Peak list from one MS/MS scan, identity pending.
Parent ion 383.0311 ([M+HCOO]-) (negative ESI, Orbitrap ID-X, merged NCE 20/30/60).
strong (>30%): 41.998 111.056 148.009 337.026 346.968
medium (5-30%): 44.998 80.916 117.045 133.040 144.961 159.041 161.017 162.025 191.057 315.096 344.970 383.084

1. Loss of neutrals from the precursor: CH2O2 (formic acid from the adduct) to 337.026
2. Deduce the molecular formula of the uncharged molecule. C14H12Cl2N4O2
3. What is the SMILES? O=C(NCCNC(=O)c1ccc(Cl)cc1Cl)c1cnccn1
